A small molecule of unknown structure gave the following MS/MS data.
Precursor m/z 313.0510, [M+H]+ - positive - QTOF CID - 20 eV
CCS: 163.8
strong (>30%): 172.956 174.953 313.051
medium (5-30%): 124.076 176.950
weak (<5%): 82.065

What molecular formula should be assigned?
C14H14Cl2N2O2
Output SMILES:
Cc1noc(C)c1CCNC(=O)c1c(Cl)cccc1Cl
